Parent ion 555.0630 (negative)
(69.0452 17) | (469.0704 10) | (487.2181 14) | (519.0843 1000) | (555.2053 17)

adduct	[M+Cl]-
candidate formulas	C21H18ClF5N4O4 (-0.1 ppm), C20H24ClF2N4O4PS (+4.5 ppm), C17H27Cl2FN4O7S (-4.9 ppm); 322 CHNOPSFCl formulas within 5 ppm
formula	C21H18ClF5N4O4
neutral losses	ClH (hydrogen chloride) to 519.0843
rdbe	12
smiles	CCn1c(CO)nn(-c2cc(OC(C)C(F)(F)F)c(C(=O)Nc3c(F)cccc3Cl)cc2F)c1=O
instrument	Orbitrap ID-X
collision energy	NCE 15%
